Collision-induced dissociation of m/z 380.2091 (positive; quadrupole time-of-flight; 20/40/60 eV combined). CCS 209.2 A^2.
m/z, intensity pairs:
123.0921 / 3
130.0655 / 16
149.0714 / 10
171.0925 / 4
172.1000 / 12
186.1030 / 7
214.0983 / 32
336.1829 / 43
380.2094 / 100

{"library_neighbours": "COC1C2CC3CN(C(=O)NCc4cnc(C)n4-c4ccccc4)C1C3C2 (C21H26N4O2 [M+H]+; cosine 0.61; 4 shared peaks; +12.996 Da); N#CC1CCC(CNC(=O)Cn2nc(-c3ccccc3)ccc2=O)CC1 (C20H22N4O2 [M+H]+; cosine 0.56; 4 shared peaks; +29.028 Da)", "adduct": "[M+H]+", "formula": "C21H25N5O2", "fragments": "336.1829 C19H22N5O+; 214.0983 C12H12N3O+; 186.1030 C11H12N3+; 172.1000 C11H12N2+; 171.0925 C11H11N2+; 149.0714 C8H9N2O+; 130.0655 C9H8N+; 123.0921 C7H11N2+", "smiles": "Cc1nccn1-c1ccc(CNC(=O)c2nn(C)c3c2CC(C)OC3C)cc1"}
